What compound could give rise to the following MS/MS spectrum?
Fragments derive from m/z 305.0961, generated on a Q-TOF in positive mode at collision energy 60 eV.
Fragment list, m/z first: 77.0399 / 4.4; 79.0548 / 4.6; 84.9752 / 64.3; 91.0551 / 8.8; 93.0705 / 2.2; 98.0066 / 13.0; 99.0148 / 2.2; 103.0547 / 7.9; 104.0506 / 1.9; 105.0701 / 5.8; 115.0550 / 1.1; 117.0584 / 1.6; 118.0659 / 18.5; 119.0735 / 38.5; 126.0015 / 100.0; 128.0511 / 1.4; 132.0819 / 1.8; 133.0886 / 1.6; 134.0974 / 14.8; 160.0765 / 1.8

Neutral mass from [M+H]+: 305.0961 - 1.0073 = 304.0888 Da.
Got 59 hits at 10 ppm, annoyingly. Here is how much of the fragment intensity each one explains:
C12H17FN2O4S -1.6 ppm, 100%
C15H16N2O3S +2.2 ppm, 100%
C10H17ClN6OS +5.0 ppm, 100%
C9H17N6O2PS +5.6 ppm, 100%
Rather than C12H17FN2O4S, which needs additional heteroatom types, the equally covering C15H16N2O3S is selected (+2.2 ppm, RDBE 9).
Going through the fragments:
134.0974 C9H12N+, loss of C6H5NO3S
126.0015 C5H4NOS+, loss of C10H13NO2
119.0735 C8H9N+, loss of C7H8NO3S
118.0659 C8H8N+, loss of C7H9NO3S
98.0066 C4H4NS+, loss of C11H13NO3
Substructures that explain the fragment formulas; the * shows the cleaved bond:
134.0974 *C(Cc1ccccc1)N(*)C
126.0015 *C(=O)c1csnc1C
98.0066 *c1csnc1C
With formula C15H16N2O3S, the structure that explains the spectrum is Cc1nscc1C(=O)N(C)C(Cc1ccccc1)C(=O)O.
